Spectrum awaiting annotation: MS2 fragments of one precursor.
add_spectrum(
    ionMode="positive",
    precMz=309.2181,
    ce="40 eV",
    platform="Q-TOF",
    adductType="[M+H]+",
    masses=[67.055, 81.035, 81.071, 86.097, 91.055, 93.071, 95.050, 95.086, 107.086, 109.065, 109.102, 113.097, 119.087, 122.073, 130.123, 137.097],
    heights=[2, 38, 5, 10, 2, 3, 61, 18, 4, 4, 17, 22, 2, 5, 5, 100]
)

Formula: C17H28N2O3
Chemical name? 3-[1-(furan-2-yl)-2,2-dimethylpropyl]-1-[1-(oxan-4-yl)ethyl]urea
Enter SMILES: CC(NC(=O)NC(c1ccco1)C(C)(C)C)C1CCOCC1
